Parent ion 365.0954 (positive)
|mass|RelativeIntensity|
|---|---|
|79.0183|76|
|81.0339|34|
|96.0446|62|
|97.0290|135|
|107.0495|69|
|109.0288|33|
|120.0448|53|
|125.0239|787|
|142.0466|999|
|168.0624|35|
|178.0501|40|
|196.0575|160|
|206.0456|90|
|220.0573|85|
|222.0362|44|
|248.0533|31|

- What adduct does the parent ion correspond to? [M+H]+
- Write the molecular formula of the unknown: C17H14F2N2O5
- Major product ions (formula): 196.0575 C10H8F2NO+; 142.0466 C7H6F2N+; 79.0183 C5H3O+
- What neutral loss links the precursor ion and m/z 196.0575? C7H7NO4
- Candidate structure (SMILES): O=C(O)c1ccc(CNC(=O)C2CC(=O)N(c3ccc(F)cc3F)C2)o1
- Can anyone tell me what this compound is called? 5-({[1-(2,4-difluorophenyl)-5-oxopyrrolidin-3-yl]formamido}methyl)furan-2-carboxylic acid
- MS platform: Bruker timsTOF Pro 2
- Energy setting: 40 eV
- Collision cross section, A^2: 173.2
